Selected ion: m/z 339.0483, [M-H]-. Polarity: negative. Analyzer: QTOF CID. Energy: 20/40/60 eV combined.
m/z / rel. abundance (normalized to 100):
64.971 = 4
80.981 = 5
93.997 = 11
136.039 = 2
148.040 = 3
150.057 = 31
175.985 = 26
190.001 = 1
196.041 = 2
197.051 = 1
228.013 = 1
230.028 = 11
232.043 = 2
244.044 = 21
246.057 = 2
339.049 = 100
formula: C14H16N2O4S2
groups: amide; methoxy; sulfonamide; benzene ring; thiophene
smiles: CNS(=O)(=O)c1ccc(CNC(=O)c2cccc(OC)c2)s1
